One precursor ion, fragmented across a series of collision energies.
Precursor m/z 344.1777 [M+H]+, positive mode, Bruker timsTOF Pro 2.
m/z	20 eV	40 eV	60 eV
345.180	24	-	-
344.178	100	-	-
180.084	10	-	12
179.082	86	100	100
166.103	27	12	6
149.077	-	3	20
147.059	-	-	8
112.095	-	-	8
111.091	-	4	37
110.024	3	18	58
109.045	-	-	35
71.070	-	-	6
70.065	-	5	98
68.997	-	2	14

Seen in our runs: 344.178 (C19H23FN3O2+) tops the low-energy scan, 179.082 (C9H11N2O2+) tops the high-energy scan.
Q: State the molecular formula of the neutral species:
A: C19H22FN3O2
Q: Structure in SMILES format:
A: Cc1nc(C(C)C)[nH]c(=O)c1C(=O)N1CCC(c2ccc(F)cc2)C1
Q: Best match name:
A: 5-[3-(4-fluorophenyl)pyrrolidine-1-carbonyl]-6-methyl-2-(propan-2-yl)-3,4-dihydropyrimidin-4-one
